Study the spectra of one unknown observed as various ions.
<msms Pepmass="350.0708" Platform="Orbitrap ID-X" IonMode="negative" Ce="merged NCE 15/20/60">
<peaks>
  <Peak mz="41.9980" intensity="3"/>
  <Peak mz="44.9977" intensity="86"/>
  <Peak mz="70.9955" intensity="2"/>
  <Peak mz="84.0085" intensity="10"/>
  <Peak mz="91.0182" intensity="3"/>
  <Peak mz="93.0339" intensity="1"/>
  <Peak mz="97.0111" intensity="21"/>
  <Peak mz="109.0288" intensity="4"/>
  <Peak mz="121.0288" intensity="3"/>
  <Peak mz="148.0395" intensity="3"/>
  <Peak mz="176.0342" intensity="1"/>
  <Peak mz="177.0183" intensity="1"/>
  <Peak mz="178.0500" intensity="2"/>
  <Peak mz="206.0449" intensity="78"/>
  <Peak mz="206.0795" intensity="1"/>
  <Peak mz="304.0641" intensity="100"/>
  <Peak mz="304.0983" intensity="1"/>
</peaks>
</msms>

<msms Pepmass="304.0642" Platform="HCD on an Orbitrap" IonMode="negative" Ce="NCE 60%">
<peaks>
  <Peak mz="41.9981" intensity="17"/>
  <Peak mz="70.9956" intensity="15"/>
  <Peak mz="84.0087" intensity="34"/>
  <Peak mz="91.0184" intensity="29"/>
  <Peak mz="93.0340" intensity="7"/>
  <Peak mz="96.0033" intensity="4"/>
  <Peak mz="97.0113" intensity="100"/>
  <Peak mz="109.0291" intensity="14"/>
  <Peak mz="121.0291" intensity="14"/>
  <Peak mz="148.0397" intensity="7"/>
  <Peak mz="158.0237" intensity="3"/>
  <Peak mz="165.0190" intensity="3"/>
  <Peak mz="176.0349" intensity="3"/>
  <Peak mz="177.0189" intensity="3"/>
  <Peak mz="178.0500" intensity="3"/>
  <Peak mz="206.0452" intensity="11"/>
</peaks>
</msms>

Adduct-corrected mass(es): 305.0726 from 350.0708 as [M+HCOO]-, 305.0715 from 304.0642 as [M-H]-.
FORMULA: C15H15NO4S
FRAGMENTS: from the [M+HCOO]- precursor, 304.0641 C15H14NO4S-, 206.0449 C10H8NO4-, 97.0111 C5H5S-, 84.0085 C3H2NO2-, 44.9977 CHO2-
SMILES: Cc1ccsc1C(O)CNC(=O)c1ccc2c(c1)OCO2
